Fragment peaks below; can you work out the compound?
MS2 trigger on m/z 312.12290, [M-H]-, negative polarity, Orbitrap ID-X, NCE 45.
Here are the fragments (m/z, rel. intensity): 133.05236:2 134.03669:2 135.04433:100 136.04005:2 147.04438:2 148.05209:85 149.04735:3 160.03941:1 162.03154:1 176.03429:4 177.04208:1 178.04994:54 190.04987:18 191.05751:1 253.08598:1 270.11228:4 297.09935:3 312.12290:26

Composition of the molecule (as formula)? C18H19NO4
Identify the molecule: N-Caffeoyl O-methyltyramine
Structure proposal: COc1ccc(CCNC(=O)C=Cc2ccc(O)c(O)c2)cc1
